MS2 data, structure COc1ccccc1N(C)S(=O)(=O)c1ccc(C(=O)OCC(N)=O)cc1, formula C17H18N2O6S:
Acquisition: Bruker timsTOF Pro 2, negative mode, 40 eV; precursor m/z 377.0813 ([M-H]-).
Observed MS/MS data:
# tall, > 30 %
120.022 139.994 177.043
# medium, 5–30 %
276.070
# short, ≤ 5 %
91.055 119.038 119.040 131.036
CCS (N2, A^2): 183.8
